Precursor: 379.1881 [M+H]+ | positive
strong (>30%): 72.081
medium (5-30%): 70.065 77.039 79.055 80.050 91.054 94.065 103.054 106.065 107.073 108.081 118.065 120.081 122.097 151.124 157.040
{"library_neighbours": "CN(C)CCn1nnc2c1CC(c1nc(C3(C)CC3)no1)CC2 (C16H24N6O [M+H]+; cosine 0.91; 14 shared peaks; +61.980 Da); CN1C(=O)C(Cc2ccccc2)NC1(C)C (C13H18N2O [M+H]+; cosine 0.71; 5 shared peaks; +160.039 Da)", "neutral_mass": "378.1804", "candidate_formulas": "C20H22N6O2 (+1.1 ppm), C12H26F4N6OS (-4.4 ppm), C17H28F2N2O3S (+5.2 ppm); 83 CHNOPSFCl formulas within 10 ppm", "formula": "C20H22N6O2", "diagnostic_ions": "77.039 = phenyl", "smiles": "CN(C)CCn1nnc2c1CC(c1nc(-c3cc4ccccc4o3)no1)CC2", "instrument": "Bruker timsTOF Pro 2", "collision_energy": "60 eV", "ccs": "188.0"}
